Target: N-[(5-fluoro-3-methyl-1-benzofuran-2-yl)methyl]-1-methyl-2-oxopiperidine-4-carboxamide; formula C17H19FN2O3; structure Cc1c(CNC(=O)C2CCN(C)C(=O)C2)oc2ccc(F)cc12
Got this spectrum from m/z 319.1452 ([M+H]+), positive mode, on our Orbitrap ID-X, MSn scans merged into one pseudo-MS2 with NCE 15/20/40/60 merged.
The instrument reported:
tall, 30-100%: m/z 163.0553 [C10H8FO+],115.0541 [C9H7+]
medium, 5-30%: m/z 109.0448 [C7H6F+],133.0448 [C9H6F+],157.0970 [C7H13N2O2+],319.1449 [C17H20FN2O3+],140.0705 [C7H10NO2+],135.0603 [C9H8F+],89.0385
short, 0-5%: m/z 83.0291,65.0385 [C5H5+],169.0971 [C8H13N2O2+],63.0229 [C5H3+],55.0542 [C4H7+],44.0495 [C2H6N+]
